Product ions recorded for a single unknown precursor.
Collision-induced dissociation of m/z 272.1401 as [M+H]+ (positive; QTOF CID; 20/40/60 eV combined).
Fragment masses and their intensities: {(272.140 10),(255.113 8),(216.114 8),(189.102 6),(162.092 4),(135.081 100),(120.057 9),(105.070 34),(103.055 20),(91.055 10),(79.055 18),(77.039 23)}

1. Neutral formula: C15H17N3O2
2. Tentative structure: CCc1nc(C#N)c(NCCc2ccc(OC)cc2)o1
